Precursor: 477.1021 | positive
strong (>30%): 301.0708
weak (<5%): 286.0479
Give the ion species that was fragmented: [M+H]+. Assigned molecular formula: C22H20O12. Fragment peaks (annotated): 301.0708 C16H13O6+. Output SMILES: COc1c(OC2OC(C(=O)O)C(O)C(O)C2O)cc2oc(-c3ccccc3O)cc(=O)c2c1O. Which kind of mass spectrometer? Orbitrap ID-X. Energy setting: NCE 30%.
